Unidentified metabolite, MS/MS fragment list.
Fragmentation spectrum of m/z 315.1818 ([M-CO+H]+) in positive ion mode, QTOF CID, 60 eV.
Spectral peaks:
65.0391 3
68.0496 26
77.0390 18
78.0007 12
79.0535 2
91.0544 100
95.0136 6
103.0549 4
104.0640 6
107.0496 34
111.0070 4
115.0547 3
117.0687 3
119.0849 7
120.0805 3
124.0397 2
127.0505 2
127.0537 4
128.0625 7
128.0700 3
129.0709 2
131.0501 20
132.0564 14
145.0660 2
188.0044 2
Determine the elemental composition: C18H22N4O3
Inferred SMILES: COc1ccccc1-c1nn(C)cc1C(=O)N1CCN(C)C(=O)C1C
